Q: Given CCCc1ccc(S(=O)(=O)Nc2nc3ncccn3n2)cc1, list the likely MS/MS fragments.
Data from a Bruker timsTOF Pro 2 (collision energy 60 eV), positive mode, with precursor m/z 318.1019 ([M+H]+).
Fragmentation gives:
* 65.038,55
* 77.039,75 C6H5+
* 79.029,43
* 79.055,31 C6H7+
* 80.037,178
* 91.054,504 C7H7+
* 95.048,239
* 103.054,30 C8H7+
* 104.062,39 C8H8+
* 106.039,27
* 107.048,77
* 115.054,59
* 117.045,148
* 134.046,29 C5H4N5+
* 135.054,1000
* 169.064,86
* 182.072,56
* 183.067,30
* 209.070,74
* 210.076,47
CCS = 175.9
